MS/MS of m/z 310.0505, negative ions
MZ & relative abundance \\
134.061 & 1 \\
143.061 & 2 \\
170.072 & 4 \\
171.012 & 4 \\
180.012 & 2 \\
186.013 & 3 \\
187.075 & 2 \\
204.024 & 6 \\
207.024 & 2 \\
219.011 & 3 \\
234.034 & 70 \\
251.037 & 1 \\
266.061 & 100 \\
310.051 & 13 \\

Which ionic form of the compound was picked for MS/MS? [M-H]-
exact_mass_neutral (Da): 311.0576
Candidate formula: C12H13N3O5S
Write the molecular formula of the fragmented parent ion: C12H12N3O5S-
What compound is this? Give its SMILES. COc1ccccc1S(=O)(=O)Nc1cnn(C)c1C(=O)O
Compound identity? 4-(2-methoxybenzenesulfonamido)-1-methyl-1H-pyrazole-5-carboxylic acid
Which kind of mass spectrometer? Bruker timsTOF Pro 2
Collision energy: 20 eV
CCS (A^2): 161.1
